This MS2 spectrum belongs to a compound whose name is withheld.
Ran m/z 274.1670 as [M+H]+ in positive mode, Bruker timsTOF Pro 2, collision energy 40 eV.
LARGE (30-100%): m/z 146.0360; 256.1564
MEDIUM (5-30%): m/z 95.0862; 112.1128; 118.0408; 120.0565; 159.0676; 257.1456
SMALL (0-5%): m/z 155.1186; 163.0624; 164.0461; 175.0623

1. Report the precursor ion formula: C14H20N5O+
2. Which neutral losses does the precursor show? H2O (water) to 256.1564
3. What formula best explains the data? C14H19N5O
4. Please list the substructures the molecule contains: amide; primary amine; piperidine; imidazole; pyrimidine
5. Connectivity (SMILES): CC1CCCN(C(=O)c2cn3cccnc3n2)C1CN
